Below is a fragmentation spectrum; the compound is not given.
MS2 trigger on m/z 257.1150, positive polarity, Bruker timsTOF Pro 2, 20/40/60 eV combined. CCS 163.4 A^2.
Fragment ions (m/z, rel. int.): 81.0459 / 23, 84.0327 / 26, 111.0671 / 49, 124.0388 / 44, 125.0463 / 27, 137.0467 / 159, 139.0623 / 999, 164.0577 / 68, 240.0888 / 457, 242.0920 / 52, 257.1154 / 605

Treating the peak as [M+H]+ leaves a neutral of 257.1150 - 1.0073 = 256.1077 Da.
Mass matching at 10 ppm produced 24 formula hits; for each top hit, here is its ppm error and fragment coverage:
C9H21FN2OS2 -0.8 ppm, 96%
C12H12N6O +1.8 ppm, 100%
C9H13FN6O2 -2.6 ppm, 100%
C12H20N2S2 +3.6 ppm, 96%
Equal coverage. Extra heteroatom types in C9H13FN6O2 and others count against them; C12H12N6O stands (+1.8 ppm, RDBE 10).
Diagnostic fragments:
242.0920 C11H10N6O+, loss of a methyl radical (CH3)
240.0888 C12H10N5O+, loss of ammonia (H3N)
164.0577 C6H6N5O+, loss of C6H7N
111.0671 C4H7N4+, loss of C8H6N2O
Substructures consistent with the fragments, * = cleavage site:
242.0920 *Nc1n[nH]c(N)c1-c1nc(-c2ccccc2)no1
240.0888 *c1[nH]nc(NC)c1-c1nc(-c2ccccc2)no1
164.0577 *c1noc(-c2c(NC)n[nH]c2*)n1
111.0671 *c1c(NC)n[nH]c1N
Output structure c1(-c2nc(-c3ccccc3)no2)c(NC)n[nH]c1N, formula C12H12N6O.
